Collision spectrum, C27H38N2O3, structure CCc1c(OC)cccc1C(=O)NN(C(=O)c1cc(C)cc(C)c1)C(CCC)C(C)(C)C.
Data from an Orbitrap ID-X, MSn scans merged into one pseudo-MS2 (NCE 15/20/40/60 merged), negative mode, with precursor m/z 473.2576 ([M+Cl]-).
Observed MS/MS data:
44.9980 5
105.0706 19
149.0605 83
437.2793 100
